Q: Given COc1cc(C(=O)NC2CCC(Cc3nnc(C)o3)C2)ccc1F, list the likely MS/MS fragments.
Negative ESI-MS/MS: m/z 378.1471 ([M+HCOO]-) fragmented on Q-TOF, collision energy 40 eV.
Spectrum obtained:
110.0168|356
125.0413|373 "C7H6FO-"
164.0826|106 "C8H10N3O-"
263.1190|200
290.1311|999 "C15H17FN3O2-"
332.1444|234 "C17H19FN3O3-"
CCS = 190.1
